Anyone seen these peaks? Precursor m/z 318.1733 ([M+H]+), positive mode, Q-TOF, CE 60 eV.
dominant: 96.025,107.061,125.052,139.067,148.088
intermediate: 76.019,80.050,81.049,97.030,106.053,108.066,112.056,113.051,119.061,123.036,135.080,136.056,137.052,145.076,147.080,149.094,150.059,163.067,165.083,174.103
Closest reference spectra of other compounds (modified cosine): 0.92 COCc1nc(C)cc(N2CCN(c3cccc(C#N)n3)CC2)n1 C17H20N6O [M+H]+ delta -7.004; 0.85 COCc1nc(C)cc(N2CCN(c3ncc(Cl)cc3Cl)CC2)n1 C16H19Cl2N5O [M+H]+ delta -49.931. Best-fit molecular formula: C16H20FN5O. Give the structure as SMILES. COCc1nc(C)cc(N2CCN(c3ncccc3F)CC2)n1.
